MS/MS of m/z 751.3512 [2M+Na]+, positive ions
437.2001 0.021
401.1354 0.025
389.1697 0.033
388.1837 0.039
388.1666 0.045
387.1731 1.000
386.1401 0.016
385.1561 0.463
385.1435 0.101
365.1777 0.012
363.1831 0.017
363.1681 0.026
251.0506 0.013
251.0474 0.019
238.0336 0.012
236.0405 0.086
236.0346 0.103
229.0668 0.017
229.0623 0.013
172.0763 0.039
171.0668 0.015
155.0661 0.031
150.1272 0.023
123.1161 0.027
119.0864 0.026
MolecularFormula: C19H28N2O3S. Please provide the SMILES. CC(=O)Nc1cc(S(=O)(=O)NC2C3(C)CCC(C3)C2(C)C)ccc1C. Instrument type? Bruker timsTOF Pro 2. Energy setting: 60 eV. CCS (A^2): 273.9.
